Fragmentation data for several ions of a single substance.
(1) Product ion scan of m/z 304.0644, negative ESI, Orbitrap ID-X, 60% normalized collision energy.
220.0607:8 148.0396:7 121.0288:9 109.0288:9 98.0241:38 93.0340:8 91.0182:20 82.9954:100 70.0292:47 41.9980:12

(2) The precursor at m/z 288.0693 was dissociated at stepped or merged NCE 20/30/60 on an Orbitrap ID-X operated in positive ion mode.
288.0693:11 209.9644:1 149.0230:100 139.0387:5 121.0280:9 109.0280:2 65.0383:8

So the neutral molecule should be 305.0717 from 304.0644 as [M-H]-; 305.0726 from 288.0693 as [M+H-H2O]+.
formula	C15H15NO4S
fragments	from the [M-H]- precursor, 98.0241 C4H4NO2-; 91.0182 C6H3O-; 82.9954 C4H3S-; 70.0292 C3H4NO-; 41.9980 CNO-
smiles	CC(O)(CNC(=O)c1ccc2c(c1)OCO2)c1cccs1
